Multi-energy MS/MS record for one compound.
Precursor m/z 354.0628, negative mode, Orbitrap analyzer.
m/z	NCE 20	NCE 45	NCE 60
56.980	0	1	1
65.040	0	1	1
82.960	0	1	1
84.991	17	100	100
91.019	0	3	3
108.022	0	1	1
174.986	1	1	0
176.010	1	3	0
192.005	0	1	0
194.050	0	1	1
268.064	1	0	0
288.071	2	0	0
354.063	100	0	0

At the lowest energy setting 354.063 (C13H15F3NO5S-) is the base peak; at the highest, 84.991 (CF3O-) is.
Anyone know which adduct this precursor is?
[M-H]-
Can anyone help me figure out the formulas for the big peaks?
84.991 CF3O-
Suggest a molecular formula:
C13H16F3NO5S
2D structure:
C1CC(COC)CN1S(=O)(=O)c1c(O)cccc1OC(F)(F)F
